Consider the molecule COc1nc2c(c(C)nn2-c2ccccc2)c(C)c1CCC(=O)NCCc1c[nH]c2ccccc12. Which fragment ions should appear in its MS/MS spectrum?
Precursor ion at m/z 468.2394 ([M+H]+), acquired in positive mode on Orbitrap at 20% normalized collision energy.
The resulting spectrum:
pk 144.0801 12 C10H10N+
pk 161.1065 2 C10H13N2+
pk 266.1281 16 C16H16N3O+
pk 308.1388 25 C18H18N3O2+
pk 325.1649 5 C18H21N4O2+
pk 468.2386 100 C28H30N5O2+
